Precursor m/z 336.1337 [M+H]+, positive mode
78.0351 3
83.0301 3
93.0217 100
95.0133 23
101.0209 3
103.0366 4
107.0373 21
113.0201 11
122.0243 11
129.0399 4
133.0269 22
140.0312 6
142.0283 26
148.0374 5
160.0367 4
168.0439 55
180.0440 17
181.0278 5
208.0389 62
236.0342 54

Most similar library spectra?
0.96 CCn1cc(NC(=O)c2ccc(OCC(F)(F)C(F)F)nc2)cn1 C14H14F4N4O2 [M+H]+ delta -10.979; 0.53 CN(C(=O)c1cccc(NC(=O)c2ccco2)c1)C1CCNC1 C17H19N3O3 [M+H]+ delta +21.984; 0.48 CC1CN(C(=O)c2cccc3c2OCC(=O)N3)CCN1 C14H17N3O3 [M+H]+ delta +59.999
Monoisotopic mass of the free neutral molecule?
335.1257
What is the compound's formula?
C14H17F4N3O2
Assign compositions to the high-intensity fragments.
236.0342 C9H6F4NO2+; 142.0283 C9H4NO+; 140.0312 C7H4F2N+; 133.0269 C3H5F4O+; 122.0243 C6H4NO2+
Which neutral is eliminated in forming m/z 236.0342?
C5H12N2
Please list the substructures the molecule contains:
amide; tertiary amine; pyridine; piperazine
What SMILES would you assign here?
CN1CCN(C(=O)c2ccc(OCC(F)(F)C(F)F)nc2)CC1
MS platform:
Bruker timsTOF Pro 2
Energy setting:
60 eV
Collision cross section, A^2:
183.8
